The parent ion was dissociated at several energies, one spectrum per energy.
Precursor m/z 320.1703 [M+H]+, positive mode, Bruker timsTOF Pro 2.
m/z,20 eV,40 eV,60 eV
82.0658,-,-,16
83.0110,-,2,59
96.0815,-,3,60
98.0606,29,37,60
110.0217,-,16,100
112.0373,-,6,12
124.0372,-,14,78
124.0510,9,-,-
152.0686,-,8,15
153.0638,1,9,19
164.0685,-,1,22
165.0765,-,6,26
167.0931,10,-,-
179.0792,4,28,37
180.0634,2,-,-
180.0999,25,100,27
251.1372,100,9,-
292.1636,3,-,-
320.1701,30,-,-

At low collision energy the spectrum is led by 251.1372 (C11H18F3N2O+); at high energy, 110.0217 (C3H3F3N+) takes over.
1. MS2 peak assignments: 251.1372 C11H18F3N2O+; 180.0999 C8H13F3N+; 179.0792 C7H10F3N2+; 167.0931 C7H11N4O+; 165.0765 C7H9N4O+; 164.0685 C7H9F3N+; 153.0638 C5H8F3N2+; 152.0686 C6H9F3N+
2. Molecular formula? C13H20F3N5O
3. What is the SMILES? CC1(C)CN(CC(F)(F)F)CCN1C(=O)CCn1ccnn1
